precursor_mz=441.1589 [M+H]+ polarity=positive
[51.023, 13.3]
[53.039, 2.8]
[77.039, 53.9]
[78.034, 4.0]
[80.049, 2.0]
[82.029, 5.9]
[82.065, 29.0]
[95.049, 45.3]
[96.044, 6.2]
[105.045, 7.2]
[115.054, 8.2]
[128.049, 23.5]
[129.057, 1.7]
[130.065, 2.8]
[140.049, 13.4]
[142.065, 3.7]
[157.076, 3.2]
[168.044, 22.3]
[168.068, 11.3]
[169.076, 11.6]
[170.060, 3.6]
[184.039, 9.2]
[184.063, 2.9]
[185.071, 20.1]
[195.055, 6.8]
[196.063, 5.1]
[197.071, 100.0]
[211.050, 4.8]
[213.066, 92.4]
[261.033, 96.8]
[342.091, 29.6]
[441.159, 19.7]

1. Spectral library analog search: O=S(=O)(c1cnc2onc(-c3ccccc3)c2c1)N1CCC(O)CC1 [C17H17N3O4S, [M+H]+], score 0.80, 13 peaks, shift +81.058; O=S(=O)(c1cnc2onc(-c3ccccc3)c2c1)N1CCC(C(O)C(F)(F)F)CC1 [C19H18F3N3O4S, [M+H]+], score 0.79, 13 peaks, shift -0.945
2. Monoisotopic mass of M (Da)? 440.1518
3. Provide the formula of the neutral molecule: C22H24N4O4S
4. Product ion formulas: 342.091 C17H16N3O3S+, 261.033 C12H9N2O3S+, 197.071 C12H9N2O+, 169.076 C11H9N2+, 95.049 C6H7O+, 82.065 C5H8N+, 77.039 C6H5+, 51.023 C4H3+
5. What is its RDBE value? 13
6. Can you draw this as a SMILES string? C1CN(S(=O)(=O)c2cnc3onc(-c4ccccc4)c3c2)CCC1N1CCCCC1=O
7. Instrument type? Orbitrap ID-X, MSn scans merged into one pseudo-MS2
8. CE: NCE 20/30/40/60 merged
